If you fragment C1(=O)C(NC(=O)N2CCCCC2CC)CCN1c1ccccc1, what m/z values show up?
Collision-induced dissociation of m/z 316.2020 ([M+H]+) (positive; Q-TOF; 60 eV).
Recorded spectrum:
>30%:
140.108 [C8H14NO+],112.113 [C7H14N+],106.065 [C7H8N+],104.050 [C7H6N+],95.086 [C7H11+],84.081 [C5H10N+]
5-30%:
160.076 [C10H10NO+],132.081 [C9H10N+],132.044 [C8H6NO+],122.097 [C8H12N+],117.058 [C8H7N+],115.055 [C9H7+],114.128 [C7H16N+],98.097 [C6H12N+],98.061 [C5H8NO+],97.101 [C7H13+],94.066 [C6H8N+],91.055 [C7H7+],83.073 [C5H9N+],77.039 [C6H5+]
Collision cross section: 179.4
